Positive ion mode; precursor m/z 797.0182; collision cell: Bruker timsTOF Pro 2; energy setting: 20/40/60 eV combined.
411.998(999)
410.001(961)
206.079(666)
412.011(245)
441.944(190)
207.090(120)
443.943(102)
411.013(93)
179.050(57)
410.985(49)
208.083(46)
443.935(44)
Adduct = [2M+Na]+
Formula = C15H18BrNO4S
Fragments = 206.079 C9H13NNaO3+
Smiles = O=C(O)C1CCN(C(=O)CCCS(=O)c2ccc(Br)cc2)C1
